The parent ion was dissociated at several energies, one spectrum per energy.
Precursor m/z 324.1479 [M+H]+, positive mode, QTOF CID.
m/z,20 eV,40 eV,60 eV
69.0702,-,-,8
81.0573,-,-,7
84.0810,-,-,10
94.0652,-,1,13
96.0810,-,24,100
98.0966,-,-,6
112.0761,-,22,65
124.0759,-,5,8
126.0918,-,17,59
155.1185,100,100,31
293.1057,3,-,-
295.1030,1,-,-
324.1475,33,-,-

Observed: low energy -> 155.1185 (C8H15N2O+) base peak; high energy -> 96.0810 (C6H10N+) base peak.
FRAGMENTS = 155.1185 C8H15N2O+; 126.0918 C7H12NO+; 112.0761 C6H10NO+; 96.0810 C6H10N+; 94.0652 C6H8N+
FORMULA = C16H22ClN3O2
SMILES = CNC(=O)C1CCN(CCC(=O)Nc2cccc(Cl)c2)CC1
NAME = 1-{2-[(3-chlorophenyl)carbamoyl]ethyl}-N-methylpiperidine-4-carboxamide
